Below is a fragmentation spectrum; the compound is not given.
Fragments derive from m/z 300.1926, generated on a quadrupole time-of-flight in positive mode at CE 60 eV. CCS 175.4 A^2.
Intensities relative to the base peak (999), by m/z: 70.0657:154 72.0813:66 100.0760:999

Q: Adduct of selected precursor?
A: [M+H]+
Q: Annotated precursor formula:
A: C14H26N3O4+
Q: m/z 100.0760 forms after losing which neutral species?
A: C9H16N2O3
Q: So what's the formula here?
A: C14H25N3O4
Q: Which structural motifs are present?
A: carboxylic acid, amide, tertiary amine, piperazine, morpholine
Q: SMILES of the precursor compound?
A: C(C)C(C(=O)O)N1CCN(C(=O)CN2CCOCC2)CC1
